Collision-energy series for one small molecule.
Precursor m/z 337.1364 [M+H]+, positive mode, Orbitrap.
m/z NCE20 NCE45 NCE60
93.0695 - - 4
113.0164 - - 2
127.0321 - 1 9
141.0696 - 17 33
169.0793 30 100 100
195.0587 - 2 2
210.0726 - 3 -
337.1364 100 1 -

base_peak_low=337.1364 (C20H21N2OS+); base_peak_high=169.0793 (C8H13N2S+)
{"formula": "C20H20N2OS", "smiles": "CC1CCc2nc(NC(=O)Cc3cccc4ccccc34)sc2C1"}
